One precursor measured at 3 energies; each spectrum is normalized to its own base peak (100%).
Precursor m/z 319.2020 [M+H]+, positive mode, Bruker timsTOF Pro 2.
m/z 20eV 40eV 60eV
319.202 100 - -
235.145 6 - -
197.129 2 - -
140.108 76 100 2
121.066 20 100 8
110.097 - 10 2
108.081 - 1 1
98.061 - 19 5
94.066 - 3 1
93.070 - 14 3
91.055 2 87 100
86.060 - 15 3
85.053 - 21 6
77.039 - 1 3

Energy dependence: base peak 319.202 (C18H27N2O3+) at low CE -> 91.055 (C7H7+) at high CE.
Fragments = 140.108 C8H14NO+; 121.066 C8H9O+; 98.061 C5H8NO+; 93.070 C7H9+; 91.055 C7H7+; 86.060 C4H8NO+; 85.053 C4H7NO+
Formula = C18H26N2O3
Smiles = COc1ccccc1CN(C)C(=O)CN1CCOCC1C1CC1
